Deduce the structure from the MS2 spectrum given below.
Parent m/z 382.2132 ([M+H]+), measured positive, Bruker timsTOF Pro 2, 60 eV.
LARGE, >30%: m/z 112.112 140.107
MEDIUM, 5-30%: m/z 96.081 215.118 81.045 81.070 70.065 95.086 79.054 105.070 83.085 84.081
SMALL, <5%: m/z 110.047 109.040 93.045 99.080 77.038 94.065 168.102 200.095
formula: C22H27N3O3
smiles: C1(=O)CCCCCCN1CC(=O)Nc1cccnc1Oc1cccc(C)c1C
